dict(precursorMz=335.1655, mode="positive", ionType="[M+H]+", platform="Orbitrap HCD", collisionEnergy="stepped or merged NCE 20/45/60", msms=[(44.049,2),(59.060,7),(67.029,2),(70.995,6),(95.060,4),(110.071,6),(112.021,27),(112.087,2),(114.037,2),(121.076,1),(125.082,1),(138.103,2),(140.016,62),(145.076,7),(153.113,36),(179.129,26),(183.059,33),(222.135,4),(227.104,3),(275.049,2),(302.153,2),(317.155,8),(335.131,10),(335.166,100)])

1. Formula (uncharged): C15H22N6OS
2. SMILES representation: CCNc1cc(NCCNC(=O)c2sc(C)nc2C)nc(C)n1
